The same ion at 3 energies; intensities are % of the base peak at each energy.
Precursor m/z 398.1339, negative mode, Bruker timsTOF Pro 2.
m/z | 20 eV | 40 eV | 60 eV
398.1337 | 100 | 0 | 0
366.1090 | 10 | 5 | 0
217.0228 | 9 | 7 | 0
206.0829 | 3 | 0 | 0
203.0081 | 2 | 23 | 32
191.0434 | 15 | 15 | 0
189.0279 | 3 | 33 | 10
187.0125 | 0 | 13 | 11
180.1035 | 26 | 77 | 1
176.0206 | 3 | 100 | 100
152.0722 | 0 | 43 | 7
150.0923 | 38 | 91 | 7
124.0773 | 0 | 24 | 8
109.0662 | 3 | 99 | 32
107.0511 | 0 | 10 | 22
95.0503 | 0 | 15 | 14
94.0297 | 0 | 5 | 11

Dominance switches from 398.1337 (C18H19F3N3O4-) to 176.0206 (C6H3F3N2O-) across the collision energy range.
Selected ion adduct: [M-H]-. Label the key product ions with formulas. 203.0081 C7H2F3N2O2-; 191.0434 C7H6F3N2O-; 189.0279 C7H4F3N2O-; 187.0125 C7H2F3N2O-; 180.1035 C10H14NO2-; 176.0206 C6H3F3N2O-; 152.0722 C8H10NO2-; 150.0923 C9H12NO-. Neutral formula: C18H20F3N3O4. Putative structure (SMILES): CCc1ccc(C2COCCN2C(=O)Nc2cnc(C(F)(F)F)cc2OC)o1. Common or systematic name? 3-(5-ethylfuran-2-yl)-N-[4-methoxy-6-(trifluoromethyl)pyridin-3-yl]morpholine-4-carboxamide.
